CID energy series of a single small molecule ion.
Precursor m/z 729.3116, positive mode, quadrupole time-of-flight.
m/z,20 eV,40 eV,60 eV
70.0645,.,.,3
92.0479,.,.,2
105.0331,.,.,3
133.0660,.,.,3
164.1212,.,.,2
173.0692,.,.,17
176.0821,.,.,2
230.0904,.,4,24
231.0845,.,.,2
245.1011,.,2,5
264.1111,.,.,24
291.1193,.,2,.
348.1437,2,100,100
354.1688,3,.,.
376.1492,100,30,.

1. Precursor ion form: [2M+Na]+
2. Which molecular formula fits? C17H19N7O2
3. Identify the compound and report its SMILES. Cc1noc(C2CCCN2C(=O)C(C)n2nnc(-c3ccccc3)n2)n1
4. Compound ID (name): 1-[2-(3-methyl-1,2,4-oxadiazol-5-yl)pyrrolidin-1-yl]-2-(5-phenyl-2H-1,2,3,4-tetrazol-2-yl)propan-1-one
